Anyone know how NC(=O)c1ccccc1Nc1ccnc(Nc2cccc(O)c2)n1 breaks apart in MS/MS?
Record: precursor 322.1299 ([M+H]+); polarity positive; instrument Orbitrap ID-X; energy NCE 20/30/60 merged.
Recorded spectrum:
322.1307 61 C17H16N5O2+
305.1040 100 C17H13N4O2+
278.0932 31
237.0666 12
196.0510 5 C11H6N3O+
186.0666 11 C10H8N3O+
171.0557 7 C10H7N2O+
170.0717 6 C10H8N3+
162.0553 18
144.0446 8
120.0445 16 C7H6NO+
65.0387 5 C5H5+
